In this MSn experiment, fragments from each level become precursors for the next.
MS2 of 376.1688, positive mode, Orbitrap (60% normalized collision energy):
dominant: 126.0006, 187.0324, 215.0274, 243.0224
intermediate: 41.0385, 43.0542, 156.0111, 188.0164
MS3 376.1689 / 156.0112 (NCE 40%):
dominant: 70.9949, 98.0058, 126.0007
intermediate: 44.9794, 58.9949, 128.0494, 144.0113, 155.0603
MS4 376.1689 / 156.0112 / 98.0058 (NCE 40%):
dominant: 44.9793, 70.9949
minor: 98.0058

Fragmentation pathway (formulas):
C19H26N3O3S+, minus C13H20N2O gives C6H6NO2S+, minus C2H2O2 gives C4H4NS+
1. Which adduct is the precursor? [M+H]+
2. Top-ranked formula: C19H25N3O3S
3. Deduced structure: CCCN(CCC)C(=O)c1ccc(NC(=O)c2scnc2COC)cc1
